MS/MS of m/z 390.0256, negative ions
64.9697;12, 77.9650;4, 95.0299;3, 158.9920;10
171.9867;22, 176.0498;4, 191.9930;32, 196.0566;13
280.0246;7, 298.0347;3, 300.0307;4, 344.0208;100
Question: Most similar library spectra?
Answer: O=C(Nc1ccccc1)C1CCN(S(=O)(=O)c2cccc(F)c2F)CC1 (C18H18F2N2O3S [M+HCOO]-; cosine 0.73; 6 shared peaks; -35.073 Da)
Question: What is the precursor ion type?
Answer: [M+HCOO]-
Question: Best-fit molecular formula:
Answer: C14H10F3NO4S
Question: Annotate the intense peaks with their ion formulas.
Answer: 344.0208 C14H9F3NO4S-; 158.9920 C6H4FO2S-; 64.9697 HO2S-
Question: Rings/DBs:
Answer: 9
Question: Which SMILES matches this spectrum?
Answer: O=C(O)c1ccc(F)c(CNS(=O)(=O)c2ccc(F)cc2F)c1
Question: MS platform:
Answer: Orbitrap ID-X, MSn scans merged into one pseudo-MS2
Question: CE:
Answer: merged NCE 15/20/40/60
